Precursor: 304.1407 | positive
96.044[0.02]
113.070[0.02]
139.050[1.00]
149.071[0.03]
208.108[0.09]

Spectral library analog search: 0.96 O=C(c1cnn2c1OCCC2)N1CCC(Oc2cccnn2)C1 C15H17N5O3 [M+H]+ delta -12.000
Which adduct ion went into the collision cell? [M+H]+
Elemental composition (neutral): C14H17N5O3
Can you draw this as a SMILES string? COc1nn(C)cc1C(=O)N1CCC(Oc2cccnn2)C1
Which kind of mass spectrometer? Orbitrap ID-X
Collision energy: 30% (normalized)
